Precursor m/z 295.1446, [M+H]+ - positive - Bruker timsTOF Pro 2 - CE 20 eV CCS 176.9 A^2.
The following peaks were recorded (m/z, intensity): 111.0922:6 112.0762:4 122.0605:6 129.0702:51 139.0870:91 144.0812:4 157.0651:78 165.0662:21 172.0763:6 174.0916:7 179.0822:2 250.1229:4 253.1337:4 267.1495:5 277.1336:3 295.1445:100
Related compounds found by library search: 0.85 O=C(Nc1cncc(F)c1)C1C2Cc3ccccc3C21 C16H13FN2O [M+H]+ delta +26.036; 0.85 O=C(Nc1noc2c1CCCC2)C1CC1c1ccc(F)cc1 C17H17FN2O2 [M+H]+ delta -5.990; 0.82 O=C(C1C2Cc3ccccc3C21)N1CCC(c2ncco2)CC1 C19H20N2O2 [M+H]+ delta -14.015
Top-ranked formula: C18H18N2O2
Major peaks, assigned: 174.0916 C11H12NO+; 172.0763 C11H10NO+; 165.0662 C8H9N2O2+; 157.0651 C11H9O+; 139.0870 C7H11N2O+; 129.0702 C10H9+; 122.0605 C7H8NO+; 111.0922 C6H11N2+
Double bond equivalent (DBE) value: 11
Give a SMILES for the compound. C1CCc2onc(NC(=O)C3C4Cc5ccccc5C43)c2C1
Q: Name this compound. N-(4,5,6,7-tetrahydro-1,2-benzoxazol-3-yl)-1H,1aH,6H,6aH-cyclopropa[a]indene-1-carboxamide
